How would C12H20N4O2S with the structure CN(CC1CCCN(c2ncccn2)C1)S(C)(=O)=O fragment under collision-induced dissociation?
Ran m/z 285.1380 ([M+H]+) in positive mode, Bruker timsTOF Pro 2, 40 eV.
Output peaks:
picco 79.0295: 2, picco 81.0707: 3, picco 95.0611: 3, picco 96.0563: 5, picco 96.0812: 3, picco 108.0563: 25, picco 110.0972: 11, picco 120.0563: 5, picco 122.0278: 8, picco 122.0722: 100, picco 134.0723: 13, picco 146.0720: 4, picco 148.0883: 23, picco 160.0880: 33, picco 162.1036: 27, picco 174.1036: 6, picco 175.1110: 7, picco 176.1194: 20, picco 285.1387: 7
